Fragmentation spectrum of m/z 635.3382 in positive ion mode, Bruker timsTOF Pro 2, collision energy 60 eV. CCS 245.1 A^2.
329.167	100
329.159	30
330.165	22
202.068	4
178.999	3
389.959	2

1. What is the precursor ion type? [2M+Na]+
2. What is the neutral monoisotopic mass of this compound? 306.1744
3. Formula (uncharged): C17H23FN2O2
4. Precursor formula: C34H46F2N4NaO4+
5. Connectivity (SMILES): CC(C)CNC(=O)C1CCN(C(=O)c2cccc(F)c2)CC1
